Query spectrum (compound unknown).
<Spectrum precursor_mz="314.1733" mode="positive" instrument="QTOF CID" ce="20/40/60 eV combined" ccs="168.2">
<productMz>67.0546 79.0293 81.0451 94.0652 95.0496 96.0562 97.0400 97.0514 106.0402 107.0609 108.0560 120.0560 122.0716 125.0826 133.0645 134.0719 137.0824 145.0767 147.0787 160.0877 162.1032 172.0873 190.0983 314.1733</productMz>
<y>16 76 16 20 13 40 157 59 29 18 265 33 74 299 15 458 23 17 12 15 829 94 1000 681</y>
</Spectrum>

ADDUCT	[M+H]+
NEUTRAL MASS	313.1651
PRECURSOR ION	C15H20N7O+
FRAGMENTS	190.0983 C10H12N3O+, 162.1032 C9H12N3+, 134.0719 C7H8N3+, 125.0826 C5H9N4+, 108.0560 C5H6N3+
FORMULA	C15H19N7O
RDBE	10
GROUPS	amide; aniline nitrogen; piperidine; pyrimidine
SMILES	O=C(C1CCCN(c2ncccn2)C1)N1CCCn2ncnc21
